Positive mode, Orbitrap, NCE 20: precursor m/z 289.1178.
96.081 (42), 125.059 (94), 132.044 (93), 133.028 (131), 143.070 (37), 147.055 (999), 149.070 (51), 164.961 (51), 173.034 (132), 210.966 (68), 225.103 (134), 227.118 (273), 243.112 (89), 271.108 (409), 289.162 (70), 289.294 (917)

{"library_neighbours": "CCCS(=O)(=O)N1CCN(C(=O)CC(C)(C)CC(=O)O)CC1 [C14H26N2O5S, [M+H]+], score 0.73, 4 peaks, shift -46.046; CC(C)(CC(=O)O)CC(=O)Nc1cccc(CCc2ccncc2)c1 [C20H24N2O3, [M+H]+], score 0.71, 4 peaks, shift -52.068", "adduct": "[M+H-H2O]+", "formula": "C15H18N2O5", "fragments": "271.108 C15H15N2O3+; 227.118 C14H15N2O+; 225.103 C14H13N2O+; 173.034 C9H5N2O2+; 147.055 C8H7N2O+; 133.028 C8H5O2+; 132.044 C8H6NO+; 125.059 C7H9O2+", "class": "Benzoic acids and derivatives", "smiles": "O=C(O)CCCCCC(=O)NN=Cc1ccccc1C(=O)O", "name": "IDE1"}
